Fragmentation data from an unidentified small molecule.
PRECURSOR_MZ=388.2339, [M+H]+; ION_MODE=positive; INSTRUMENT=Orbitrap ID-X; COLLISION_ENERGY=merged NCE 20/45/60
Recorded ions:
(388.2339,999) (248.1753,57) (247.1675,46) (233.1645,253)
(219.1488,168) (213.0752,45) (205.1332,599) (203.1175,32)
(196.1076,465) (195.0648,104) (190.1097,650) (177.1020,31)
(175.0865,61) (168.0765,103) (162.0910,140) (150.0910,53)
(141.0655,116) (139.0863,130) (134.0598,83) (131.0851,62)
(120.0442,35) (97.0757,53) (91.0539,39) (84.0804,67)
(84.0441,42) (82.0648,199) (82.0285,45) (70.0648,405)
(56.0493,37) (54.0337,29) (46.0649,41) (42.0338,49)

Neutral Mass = 387.2270
Fragments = 233.1645 C14H21N2O+, 205.1332 C12H17N2O+, 196.1076 C9H14N3O2+, 82.0648 C5H8N+, 70.0648 C4H8N+
Formula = C20H29N5O3
Smiles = COc1ccccc1N1CCN(CCCNc2cc(=O)n(C)c(=O)n2C)CC1
Name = urapidil
